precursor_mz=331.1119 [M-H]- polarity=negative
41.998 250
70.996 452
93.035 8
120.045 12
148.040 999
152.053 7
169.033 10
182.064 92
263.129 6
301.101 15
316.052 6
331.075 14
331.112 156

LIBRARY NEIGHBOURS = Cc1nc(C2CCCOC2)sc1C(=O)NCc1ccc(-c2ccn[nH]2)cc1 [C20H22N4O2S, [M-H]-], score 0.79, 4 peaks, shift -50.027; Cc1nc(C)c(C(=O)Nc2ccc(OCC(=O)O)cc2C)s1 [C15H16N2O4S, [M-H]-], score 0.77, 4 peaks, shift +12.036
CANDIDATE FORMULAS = C16H22ClFO4 (+0.3 ppm), C17H20N2O3S (-0.9 ppm), C7H16ClF3N10 (-2.5 ppm), C13H23ClF2O5 (-3.1 ppm), C14H21FN2O4S (-4.3 ppm); 37 CHNOPSFCl formulas within 5 ppm
FORMULA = C17H20N2O3S
PRECURSOR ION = C17H19N2O3S-
FRAGMENTS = 182.064 C9H12NOS-; 148.040 C8H6NO2-; 41.998 CNO-
DIAGNOSTIC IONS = 41.998 = cyanate
SMILES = Cc1nc(C2CCCOC2)sc1C(=O)NCc1cccc(O)c1
INSTRUMENT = Orbitrap ID-X
COLLISION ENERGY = NCE 20/30/60 merged
